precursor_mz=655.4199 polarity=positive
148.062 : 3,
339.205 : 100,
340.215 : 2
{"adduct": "[2M+Na]+", "formula": "C19H28N2O2", "fragments": "339.205 C19H28N2NaO2+", "instrument": "Bruker timsTOF Pro 2", "collision_energy": "60 eV", "ccs": "261.5"}
